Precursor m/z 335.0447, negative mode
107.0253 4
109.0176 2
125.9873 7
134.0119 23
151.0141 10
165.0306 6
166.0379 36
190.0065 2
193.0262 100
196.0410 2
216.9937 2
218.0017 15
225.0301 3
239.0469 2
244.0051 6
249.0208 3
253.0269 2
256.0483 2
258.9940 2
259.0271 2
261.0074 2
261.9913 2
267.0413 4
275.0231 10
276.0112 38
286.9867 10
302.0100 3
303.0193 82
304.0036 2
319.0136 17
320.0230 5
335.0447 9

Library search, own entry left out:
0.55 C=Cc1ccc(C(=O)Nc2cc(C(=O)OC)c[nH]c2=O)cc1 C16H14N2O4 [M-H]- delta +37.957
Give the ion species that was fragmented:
[M-H]-
Candidate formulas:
C9H17FO10S (-2.0 ppm), C15H13ClN2O5 (+2.0 ppm), C12H10FN6O3P (-4.8 ppm), C13H10ClFN6O2 (-5.4 ppm), C9H13F4N2O5P (+6.4 ppm); 114 CHNOPSFCl formulas within 10 ppm
Which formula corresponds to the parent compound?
C15H13ClN2O5
Output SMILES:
O(C)C(=O)c1c[nH]c(=O)c(NC(=O)c2ccc(Cl)c(OC)c2)c1
Instrument:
Bruker timsTOF Pro 2
CE:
40 eV
Collision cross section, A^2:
181.8
